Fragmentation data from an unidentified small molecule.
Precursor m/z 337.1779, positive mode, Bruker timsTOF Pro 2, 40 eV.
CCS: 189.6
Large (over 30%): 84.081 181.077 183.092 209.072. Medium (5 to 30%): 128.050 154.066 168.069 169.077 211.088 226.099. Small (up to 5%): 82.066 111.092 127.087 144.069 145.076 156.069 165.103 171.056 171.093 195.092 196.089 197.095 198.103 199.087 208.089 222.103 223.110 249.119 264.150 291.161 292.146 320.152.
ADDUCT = [M+H]+
PRECURSOR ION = C18H21N6O+
FORMULA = C18H20N6O
GROUPS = amide, primary amine, benzene ring, pyridine, pyrrolidine
SMILES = Cc1c(C(=O)N2CCCC2CN)nnn1-c1cccc2ncccc12
NAME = 1-{1-[5-methyl-1-(quinolin-5-yl)-1H-1,2,3-triazole-4-carbonyl]pyrrolidin-2-yl}methanamine
